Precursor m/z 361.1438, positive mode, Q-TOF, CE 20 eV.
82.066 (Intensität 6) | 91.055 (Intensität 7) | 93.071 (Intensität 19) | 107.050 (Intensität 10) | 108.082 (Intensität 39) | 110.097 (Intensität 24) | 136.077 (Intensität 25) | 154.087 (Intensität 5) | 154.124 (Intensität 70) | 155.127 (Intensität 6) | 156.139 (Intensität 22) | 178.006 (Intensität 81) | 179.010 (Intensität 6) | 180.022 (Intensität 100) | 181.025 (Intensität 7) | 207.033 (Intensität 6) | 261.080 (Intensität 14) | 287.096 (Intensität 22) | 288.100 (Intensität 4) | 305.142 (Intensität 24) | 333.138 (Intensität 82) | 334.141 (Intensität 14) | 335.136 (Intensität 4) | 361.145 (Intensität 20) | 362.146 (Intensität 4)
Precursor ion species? [M+H]+. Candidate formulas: C11H20F4N6OS (+2.7 ppm), C18H21ClN4O2 (+3.4 ppm), C19H16N6O2 (+8.5 ppm); 91 CHNOPSFCl formulas within 10 ppm. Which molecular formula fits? C18H21ClN4O2. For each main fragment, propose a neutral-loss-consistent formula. 156.139 C9H18NO+; 154.124 C9H16NO+; 136.077 C8H10NO+; 110.097 C7H12N+; 108.082 C7H10N+. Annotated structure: CCOC1CC2(CCN(C(=O)c3cn(-c4cccc(Cl)c4)nn3)C2)C1.
